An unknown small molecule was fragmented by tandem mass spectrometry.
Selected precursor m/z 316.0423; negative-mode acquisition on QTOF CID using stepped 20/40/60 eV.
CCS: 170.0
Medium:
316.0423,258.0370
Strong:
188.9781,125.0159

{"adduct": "[M-H]-", "formula": "C13H16ClNO4S", "smiles": "c1cc(S(=O)(=O)N(CC(=O)O)CC2CC2)c(C)cc1Cl"}
